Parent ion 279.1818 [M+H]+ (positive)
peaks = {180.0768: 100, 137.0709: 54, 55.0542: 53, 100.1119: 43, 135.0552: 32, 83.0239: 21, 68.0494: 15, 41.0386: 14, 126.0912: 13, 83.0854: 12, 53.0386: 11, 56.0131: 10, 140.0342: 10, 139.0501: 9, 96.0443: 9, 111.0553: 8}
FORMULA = C14H22N4O2
PRECURSOR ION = C14H23N4O2+
SMILES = Cc1nnc(C2CC(NC(=O)N3CCCCCC3)C2)o1
INSTRUMENT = Orbitrap ID-X, MSn scans merged into one pseudo-MS2
COLLISION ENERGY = NCE 20/30/40/60 merged
